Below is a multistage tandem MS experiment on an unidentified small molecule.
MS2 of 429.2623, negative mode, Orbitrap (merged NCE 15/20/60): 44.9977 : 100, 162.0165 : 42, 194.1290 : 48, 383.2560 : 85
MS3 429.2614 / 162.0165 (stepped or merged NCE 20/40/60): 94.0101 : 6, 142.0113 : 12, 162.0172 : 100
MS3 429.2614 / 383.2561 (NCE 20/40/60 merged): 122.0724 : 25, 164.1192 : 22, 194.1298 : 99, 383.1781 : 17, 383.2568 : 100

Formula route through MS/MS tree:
C22H33N6O3-, minus CH2O2 gives C21H31N6O-
Q: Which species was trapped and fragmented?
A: [M+HCOO]-
Q: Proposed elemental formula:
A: C21H32N6O
Q: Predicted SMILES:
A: CCc1cc(N2CCCC(Nc3cc(COC)nc(C(C)(C)C)n3)C2)ncn1
